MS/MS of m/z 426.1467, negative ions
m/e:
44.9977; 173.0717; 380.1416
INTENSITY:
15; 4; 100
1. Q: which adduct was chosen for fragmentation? [M+HCOO]-
2. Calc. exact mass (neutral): 381.1489
3. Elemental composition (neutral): C21H20FN3O3
4. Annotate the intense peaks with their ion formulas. 380.1416 C21H19FN3O3-, 173.0717 C10H9N2O-
5. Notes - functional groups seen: amide; methoxy; benzene ring; pyrimidine; aryl fluoride
6. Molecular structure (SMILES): COc1cc2c(cc1F)CCC2NC(=O)Cn1c(C)nc2ccccc2c1=O
7. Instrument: Orbitrap ID-X
8. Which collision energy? NCE 15%
